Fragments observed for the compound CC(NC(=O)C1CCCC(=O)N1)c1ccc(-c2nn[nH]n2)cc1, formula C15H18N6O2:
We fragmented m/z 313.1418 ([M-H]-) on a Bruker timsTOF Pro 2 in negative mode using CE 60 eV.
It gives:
89.041 4
96.046 100 C5H6NO-
98.062 5 C5H8NO-
102.035 7
103.056 3 C8H7-
105.034 2
115.054 21
123.057 61 C6H7N2O-
130.067 3 C9H8N-
133.066 4 C9H9O-
141.066 76 C6H9N2O2-
143.060 7
157.040 2
CCS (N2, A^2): 188.0
